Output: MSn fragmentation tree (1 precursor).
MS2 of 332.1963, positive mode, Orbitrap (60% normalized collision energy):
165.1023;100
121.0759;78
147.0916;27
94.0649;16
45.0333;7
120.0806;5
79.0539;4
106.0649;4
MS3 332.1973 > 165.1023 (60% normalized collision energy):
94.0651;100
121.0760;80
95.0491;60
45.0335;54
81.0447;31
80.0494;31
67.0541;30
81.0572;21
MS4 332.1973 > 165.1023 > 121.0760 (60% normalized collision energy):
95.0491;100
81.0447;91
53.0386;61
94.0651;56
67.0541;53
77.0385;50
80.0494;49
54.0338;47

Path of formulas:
C18H26N3O3+ -(C9H13NO2)-> C9H13N2O+ -(C2H4O)-> C7H9N2+
{"adduct": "[M+H]+", "formula": "C18H25N3O3", "smiles": "COc1ccc(OC)c(CNC2CCCc3c2cnn3CCO)c1"}
